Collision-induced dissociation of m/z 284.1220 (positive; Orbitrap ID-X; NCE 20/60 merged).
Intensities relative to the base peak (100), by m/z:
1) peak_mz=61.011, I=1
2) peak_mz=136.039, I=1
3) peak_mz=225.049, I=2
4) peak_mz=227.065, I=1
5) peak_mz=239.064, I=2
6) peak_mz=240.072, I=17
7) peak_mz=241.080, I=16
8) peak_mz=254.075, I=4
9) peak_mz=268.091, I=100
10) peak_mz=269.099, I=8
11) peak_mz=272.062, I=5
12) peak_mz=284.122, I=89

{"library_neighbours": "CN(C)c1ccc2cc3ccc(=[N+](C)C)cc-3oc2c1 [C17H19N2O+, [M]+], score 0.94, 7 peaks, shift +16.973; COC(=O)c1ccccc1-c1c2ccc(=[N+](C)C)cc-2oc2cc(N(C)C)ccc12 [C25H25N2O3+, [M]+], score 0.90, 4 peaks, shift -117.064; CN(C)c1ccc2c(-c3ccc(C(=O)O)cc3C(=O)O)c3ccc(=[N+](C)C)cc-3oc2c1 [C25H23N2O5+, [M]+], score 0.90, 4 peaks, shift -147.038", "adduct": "[M]+", "formula": "C16H18N3S+", "precursor_ion": "C16H18N3S+", "class": "Organoheterocyclic compounds > Benzothiazines", "smiles": "c1(N(C)C)ccc2nc3ccc(=[N+](C)C)cc-3sc2c1"}
